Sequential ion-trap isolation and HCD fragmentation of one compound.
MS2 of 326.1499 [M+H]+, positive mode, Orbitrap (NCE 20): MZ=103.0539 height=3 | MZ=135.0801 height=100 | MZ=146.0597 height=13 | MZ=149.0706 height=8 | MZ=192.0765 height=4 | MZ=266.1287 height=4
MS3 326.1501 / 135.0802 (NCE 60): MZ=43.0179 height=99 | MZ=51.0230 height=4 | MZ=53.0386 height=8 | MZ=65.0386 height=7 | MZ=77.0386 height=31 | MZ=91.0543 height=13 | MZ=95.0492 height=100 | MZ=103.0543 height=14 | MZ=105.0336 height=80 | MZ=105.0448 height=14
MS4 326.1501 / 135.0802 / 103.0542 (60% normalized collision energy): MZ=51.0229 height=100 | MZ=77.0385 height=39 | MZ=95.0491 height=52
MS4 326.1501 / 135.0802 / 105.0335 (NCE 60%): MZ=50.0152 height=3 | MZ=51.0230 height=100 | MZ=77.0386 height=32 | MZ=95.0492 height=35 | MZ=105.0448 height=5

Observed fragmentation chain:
C18H20N3O3+, minus C9H9N3O2 gives C9H11O+, minus CH4O gives C8H7+
C18H20N3O3+, minus C9H9N3O2 gives C9H11O+, minus C2H6 gives C7H5O+
1. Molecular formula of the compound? C18H19N3O3
2. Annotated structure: c1(C(C)(OC)c2nc(-c3ccc(C)n(C)c3=O)no2)ccccc1
